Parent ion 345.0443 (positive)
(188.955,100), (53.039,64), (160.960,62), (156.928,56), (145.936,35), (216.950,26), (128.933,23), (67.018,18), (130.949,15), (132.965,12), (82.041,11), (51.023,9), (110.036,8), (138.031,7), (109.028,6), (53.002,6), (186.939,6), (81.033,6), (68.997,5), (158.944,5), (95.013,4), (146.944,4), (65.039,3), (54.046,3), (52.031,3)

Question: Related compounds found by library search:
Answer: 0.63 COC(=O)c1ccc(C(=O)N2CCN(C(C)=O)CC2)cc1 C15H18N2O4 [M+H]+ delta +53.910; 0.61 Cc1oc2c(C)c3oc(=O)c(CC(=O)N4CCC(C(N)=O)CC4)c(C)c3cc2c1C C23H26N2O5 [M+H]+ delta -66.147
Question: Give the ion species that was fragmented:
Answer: [M+H]+
Question: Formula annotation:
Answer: C13H17BrN2O4
Question: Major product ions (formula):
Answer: 216.950 C7H6BrO3+, 188.955 C6H6BrO2+, 160.960 C5H6BrO+, 156.928 C5H2BrO+, 145.936 C4H3BrO+, 128.933 C4H2Br+, 67.018 C4H3O+, 53.039 C4H5+
Question: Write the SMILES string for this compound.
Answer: COC(=O)c1cc(Br)oc1CN1CCN(C(C)=O)CC1
Question: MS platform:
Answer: Orbitrap ID-X
Question: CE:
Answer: 60% (normalized)
